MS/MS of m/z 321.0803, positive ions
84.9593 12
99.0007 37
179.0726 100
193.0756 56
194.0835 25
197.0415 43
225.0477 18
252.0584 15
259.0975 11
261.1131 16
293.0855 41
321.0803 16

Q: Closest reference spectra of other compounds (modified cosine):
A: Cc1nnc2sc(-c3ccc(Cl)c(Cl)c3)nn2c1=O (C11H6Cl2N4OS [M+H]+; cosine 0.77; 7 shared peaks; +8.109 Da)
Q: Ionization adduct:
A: [M+H]+
Q: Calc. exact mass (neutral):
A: 320.0732
Q: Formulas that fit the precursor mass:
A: C17H12N4OS (-0.5 ppm), C11H17ClF4N2S (-2.1 ppm), C12H15F2N2O4P (-2.3 ppm); 38 CHNOPSFCl formulas within 5 ppm
Q: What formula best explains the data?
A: C17H12N4OS
Q: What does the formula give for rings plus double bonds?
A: 14
Q: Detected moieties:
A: benzene ring
Q: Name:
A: 7-biphenyl-4-yl-3-methyl-4H-[1,3,4]thiadiazolo[2,3-c][1,2,4]triazin-4-one
Q: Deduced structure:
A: Cc1nnc2sc(-c3ccc(-c4ccccc4)cc3)nn2c1=O
Q: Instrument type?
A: Orbitrap ID-X
Q: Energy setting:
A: NCE 45%
